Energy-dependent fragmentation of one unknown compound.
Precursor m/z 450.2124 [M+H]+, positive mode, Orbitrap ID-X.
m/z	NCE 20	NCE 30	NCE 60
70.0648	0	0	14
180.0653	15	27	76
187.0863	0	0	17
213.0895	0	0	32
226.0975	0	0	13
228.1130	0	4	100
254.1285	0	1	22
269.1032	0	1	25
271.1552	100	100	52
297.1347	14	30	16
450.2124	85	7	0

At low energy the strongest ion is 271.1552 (C15H19N4O+), but at high energy 228.1130 (C13H14N3O+) outgrows it.
{"fragments": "297.1347 C16H17N4O2+; 271.1552 C15H19N4O+; 269.1032 C14H13N4O2+; 254.1285 C15H16N3O+; 228.1130 C13H14N3O+; 226.0975 C13H12N3O+; 213.0895 C12H11N3O+; 187.0863 C11H11N2O+", "formula": "C24H27N5O4", "smiles": "COc1ccc(-c2ccc(N3CCN(C(=O)Nc4cc(OC)cc(OC)c4)CC3)nn2)cc1"}
